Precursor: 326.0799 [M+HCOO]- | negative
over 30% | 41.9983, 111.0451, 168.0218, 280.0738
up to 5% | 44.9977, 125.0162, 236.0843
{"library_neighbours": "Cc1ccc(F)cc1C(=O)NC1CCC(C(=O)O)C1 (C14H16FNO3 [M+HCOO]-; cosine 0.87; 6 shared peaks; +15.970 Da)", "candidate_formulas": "C14H16ClNO3 (-0.6 ppm), C9H13F2N3O5 (-2.2 ppm), C9H16ClF4NO2 (+4.0 ppm), C11H17ClFNO4 (-4.7 ppm); 18 CHNOPSFCl formulas within 5 ppm", "formula": "C14H16ClNO3", "fragments": "280.0738 C14H15ClNO3-; 168.0218 C8H7ClNO-; 125.0162 C7H6Cl-; 111.0451 C6H7O2-; 41.9983 CNO-", "neutral_losses": "CH2O2 (formic acid from the adduct) to 280.0738", "smiles": "Cc1ccc(C(=O)NC2CCC(C(=O)O)C2)cc1Cl", "instrument": "Orbitrap ID-X, MSn scans merged into one pseudo-MS2", "collision_energy": "NCE 15/20/40/60 merged"}
